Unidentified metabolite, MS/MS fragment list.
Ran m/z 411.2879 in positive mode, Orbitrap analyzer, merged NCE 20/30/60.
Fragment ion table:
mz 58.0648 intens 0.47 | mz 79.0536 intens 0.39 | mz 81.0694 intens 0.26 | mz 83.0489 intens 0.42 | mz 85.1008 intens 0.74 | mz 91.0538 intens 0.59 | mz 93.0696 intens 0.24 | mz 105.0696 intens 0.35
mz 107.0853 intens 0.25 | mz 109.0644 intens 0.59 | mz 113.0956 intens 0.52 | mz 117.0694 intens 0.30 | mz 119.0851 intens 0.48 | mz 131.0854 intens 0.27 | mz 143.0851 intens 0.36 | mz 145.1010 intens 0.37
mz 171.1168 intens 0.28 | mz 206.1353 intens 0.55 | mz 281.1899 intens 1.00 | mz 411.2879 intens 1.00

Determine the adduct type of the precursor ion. [M+H]+
Empirical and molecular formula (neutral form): C27H38O3
What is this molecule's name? norethisteroneenanthate
Compound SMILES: C#CC1(OC(=O)CCCCCC)CCC2C3CCC4=CC(=O)CCC4C3CCC21C
